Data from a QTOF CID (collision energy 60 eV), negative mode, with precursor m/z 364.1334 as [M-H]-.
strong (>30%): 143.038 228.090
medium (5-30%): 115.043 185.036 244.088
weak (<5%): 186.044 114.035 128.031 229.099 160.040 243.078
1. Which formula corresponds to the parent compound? C17H23N3O4S
2. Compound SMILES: CCN(CC)S(=O)(=O)c1ccc2nc(O)cc(C(=O)NC(C)C)c2c1
